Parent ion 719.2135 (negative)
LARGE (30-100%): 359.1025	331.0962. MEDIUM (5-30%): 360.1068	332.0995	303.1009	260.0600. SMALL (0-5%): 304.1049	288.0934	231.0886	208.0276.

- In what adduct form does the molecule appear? [2M-H]-
- Which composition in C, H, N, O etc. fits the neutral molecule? C16H17ClN6O2
- Assign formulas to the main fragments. 359.1025 C16H16ClN6O2-, 260.0600 C13H11ClN3O-, 208.0276 C9H7ClN3O-
- Annotated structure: n12cc(Cl)ccc1nc(CN1CCCCC1c1nc(=O)[nH][nH]1)cc2=O
- Can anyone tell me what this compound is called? 5-[1-({7-chloro-4-oxo-4H-pyrido[1,2-a]pyrimidin-2-yl}methyl)piperidin-2-yl]-2,3-dihydro-1H-1,2,4-triazol-3-one
- MS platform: Bruker timsTOF Pro 2
- CE: stepped 20/40/60 eV
- Collision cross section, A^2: 248.0
